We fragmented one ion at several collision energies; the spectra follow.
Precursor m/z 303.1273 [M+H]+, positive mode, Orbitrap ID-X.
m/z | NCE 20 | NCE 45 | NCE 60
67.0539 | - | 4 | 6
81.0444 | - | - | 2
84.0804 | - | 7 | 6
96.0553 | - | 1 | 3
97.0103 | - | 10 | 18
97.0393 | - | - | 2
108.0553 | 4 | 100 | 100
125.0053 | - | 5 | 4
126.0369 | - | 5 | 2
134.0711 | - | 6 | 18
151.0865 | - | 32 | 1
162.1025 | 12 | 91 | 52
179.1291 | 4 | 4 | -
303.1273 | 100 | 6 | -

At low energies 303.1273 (C15H19N4OS+) dominates the spectrum; 108.0553 (C5H6N3+) does so at high energies.
Product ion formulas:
162.1025 C9H12N3+; 134.0711 C7H8N3+; 108.0553 C5H6N3+; 97.0103 C5H5S+
Give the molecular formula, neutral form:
C15H18N4OS
Structure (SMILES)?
O=C(Cc1ccsc1)NCC1CCCN1c1ncccn1
